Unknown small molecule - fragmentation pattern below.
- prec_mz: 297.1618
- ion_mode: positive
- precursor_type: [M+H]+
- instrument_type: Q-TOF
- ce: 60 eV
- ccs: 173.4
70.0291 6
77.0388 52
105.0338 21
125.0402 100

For [M+H]+ the neutral molecule weighs 297.1618 - 1.0073 = 296.1545.
Formula: C15H21FN2O3, +3.0 ppm, RDBE 6 (one of 25 candidates at 10 ppm).
MS2 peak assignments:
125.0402 C7H6FO+, loss of C8H16N2O2
105.0338 C7H5O+, loss of C8H17FN2O2
77.0388 C6H5+, loss of C9H17FN2O3; phenyl
70.0291 C3H4NO+, loss of C12H18FNO2
Match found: C15H21FN2O3 / CCOc1ccc(CNC(=O)N2CCOC(C)C2)cc1F
